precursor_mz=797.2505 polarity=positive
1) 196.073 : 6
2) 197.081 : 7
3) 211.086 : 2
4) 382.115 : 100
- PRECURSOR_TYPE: [2M+Na]+
- Exact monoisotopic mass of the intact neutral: 387.1307
- From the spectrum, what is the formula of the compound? C19H16F3N5O
- Number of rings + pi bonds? 13
- Which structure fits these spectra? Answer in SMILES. C(C)(C(=O)N1CCc2ccccc21)n1nnc(-c2cccc(C(F)(F)F)c2)n1
- Instrument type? Bruker timsTOF Pro 2
- CE: 60 eV
- CCS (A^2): 259.9
